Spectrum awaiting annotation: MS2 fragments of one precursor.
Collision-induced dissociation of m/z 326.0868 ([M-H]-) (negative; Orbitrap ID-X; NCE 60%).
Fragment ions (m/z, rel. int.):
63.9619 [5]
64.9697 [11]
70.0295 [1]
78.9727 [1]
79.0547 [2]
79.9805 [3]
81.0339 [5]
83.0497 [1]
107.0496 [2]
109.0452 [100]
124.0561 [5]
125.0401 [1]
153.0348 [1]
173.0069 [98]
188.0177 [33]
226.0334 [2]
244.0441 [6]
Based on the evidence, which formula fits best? C15H18FNO4S. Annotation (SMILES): Cc1cc(F)ccc1S(=O)(=O)NCC(C)(O)Cc1ccco1.
